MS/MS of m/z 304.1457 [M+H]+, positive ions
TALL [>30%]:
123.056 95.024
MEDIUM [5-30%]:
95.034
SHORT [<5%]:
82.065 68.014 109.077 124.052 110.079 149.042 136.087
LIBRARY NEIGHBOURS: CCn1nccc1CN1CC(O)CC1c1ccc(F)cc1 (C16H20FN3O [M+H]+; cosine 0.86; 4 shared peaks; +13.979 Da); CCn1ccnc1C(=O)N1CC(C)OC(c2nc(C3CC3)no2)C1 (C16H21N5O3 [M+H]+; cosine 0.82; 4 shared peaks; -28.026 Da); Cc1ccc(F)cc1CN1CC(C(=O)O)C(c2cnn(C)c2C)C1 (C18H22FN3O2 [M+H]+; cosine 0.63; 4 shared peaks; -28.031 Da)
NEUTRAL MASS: 303.1383
FORMULA: C16H18FN3O2
PRECURSOR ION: C16H19FN3O2+
FRAGMENTS: 123.056 C6H7N2O+, 95.024 C4H3N2O+
GROUPS: amide; alcohol; benzene ring; pyrrolidine; pyrazole; aryl fluoride
SMILES: CCn1cc(C(=O)N2CC(O)CC2c2cccc(F)c2)cn1
INSTRUMENT: Bruker timsTOF Pro 2
COLLISION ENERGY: 40 eV
CCS: 169.3
